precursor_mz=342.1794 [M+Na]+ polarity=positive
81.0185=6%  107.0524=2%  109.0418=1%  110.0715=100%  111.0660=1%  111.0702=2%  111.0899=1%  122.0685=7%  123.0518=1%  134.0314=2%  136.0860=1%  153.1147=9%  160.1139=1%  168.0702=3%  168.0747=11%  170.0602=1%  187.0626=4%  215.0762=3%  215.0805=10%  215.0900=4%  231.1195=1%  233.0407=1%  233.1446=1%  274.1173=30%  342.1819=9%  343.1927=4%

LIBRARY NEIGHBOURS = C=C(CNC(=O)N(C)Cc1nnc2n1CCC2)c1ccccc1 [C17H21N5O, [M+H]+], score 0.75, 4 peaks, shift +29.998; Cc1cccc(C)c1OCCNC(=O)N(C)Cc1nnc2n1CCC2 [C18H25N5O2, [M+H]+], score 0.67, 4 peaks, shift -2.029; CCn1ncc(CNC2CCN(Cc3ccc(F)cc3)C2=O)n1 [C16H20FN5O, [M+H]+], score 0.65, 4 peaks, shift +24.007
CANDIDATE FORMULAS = C17H25N3O3 (+1.8 ppm), C11H26N7O2P (+5.1 ppm), C10H22FN9O2 (+6.7 ppm); 16 CHNOPSFCl formulas within 10 ppm
FORMULA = C17H25N3O3
FRAGMENTS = 274.1173 C12H17N3NaO3+; 215.0900 C11H14NNaO2+; 215.0805 C12H11N2O2+; 187.0626 C11H9NO2+; 168.0747 C5H11N3NaO2+; 122.0685 C4H9N3Na+; 110.0715 C5H8N3+; 81.0185 C2H4NNaO+
SMILES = CN(CC(N)=O)CC(=O)NCc1ccccc1OC1CCCC1
INSTRUMENT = Bruker timsTOF Pro 2
COLLISION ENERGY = 40 eV
CCS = 188.2
